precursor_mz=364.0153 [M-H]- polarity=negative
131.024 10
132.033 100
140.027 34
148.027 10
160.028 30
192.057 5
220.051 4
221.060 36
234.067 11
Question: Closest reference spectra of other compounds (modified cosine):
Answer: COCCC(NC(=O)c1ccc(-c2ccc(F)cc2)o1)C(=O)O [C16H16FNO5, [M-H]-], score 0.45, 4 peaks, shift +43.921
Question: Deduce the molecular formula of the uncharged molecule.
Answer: C15H12ClN3O4S
Question: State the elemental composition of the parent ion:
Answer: C15H11ClN3O4S-
Question: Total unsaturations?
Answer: 11
Question: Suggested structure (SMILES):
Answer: Cc1ccc(NS(=O)(=O)c2ccc3[nH]c(=O)c(=O)[nH]c3c2)cc1Cl
Question: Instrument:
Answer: Bruker timsTOF Pro 2
Question: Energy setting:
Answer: 60 eV
Question: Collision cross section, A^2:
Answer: 181.5
